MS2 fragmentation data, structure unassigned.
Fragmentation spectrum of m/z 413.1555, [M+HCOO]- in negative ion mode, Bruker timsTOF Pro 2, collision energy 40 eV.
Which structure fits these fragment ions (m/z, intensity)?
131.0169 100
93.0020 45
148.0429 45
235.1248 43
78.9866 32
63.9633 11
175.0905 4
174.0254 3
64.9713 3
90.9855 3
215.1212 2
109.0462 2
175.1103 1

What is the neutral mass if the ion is [M+HCOO]-? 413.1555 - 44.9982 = 368.1573 Da.
Exam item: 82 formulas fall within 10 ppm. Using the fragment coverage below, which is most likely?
C18H25FN2O3S +0.8 ppm, 100%
C11H25FN8OS2 -1.0 ppm, 100%
C12H26FN6O2PS +3.6 ppm, 100%
C16H30FO4PS -3.7 ppm, 100%
Fragments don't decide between C18H25FN2O3S and C11H25FN8OS2 here. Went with C18H25FN2O3S (+0.8 ppm, RDBE 7).
Diagnostic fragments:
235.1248 C13H16FN2O-, loss of C6H10O4S
148.0429 C5H10NO2S-, loss of C14H16FNO3
131.0169 C5H7O2S-, loss of C14H19FN2O3
93.0020 C2H5O2S-, loss of C17H21FN2O3
78.9866 CH3O2S-, loss of C18H23FN2O3
Possible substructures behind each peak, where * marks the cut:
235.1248 *NC(=O)N1CCCC1(C)Cc1ccc(F)cc1
148.0429 *NC1CCCS(=O)(=O)C1
131.0169 *C1CCCS(=O)(=O)C1
On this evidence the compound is N-(1,1-dioxo-1lambda6-thian-3-yl)-2-[(4-fluorophenyl)methyl]-2-methylpyrrolidine-1-carboxamide (C18H25FN2O3S), SMILES CC1(Cc2ccc(F)cc2)CCCN1C(=O)NC1CCCS(=O)(=O)C1.
